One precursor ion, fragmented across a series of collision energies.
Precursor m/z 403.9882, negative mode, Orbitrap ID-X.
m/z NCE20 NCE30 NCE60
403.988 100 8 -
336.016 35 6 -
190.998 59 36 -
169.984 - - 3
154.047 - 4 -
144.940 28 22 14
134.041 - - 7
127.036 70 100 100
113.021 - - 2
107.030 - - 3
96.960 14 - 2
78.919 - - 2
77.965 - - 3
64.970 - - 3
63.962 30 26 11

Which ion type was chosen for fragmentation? [M-H]-. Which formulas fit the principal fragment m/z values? 144.940 C3H2BrN2-, 63.962 O2S-. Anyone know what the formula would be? C14H14BrF2N3O2S. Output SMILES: O=S(=O)(Cc1cc(F)ccc1F)N1CC(Cn2cc(Br)cn2)C1.
